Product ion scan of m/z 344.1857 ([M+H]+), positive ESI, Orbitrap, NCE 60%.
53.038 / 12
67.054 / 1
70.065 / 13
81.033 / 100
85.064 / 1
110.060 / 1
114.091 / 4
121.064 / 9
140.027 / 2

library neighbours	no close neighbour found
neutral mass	343.1784
formula	C20H25NO4
groups	amide; methoxy; benzene ring; furan
smiles	COc1ccc(CCC(=O)N(Cc2ccco2)C2CCOCC2)cc1
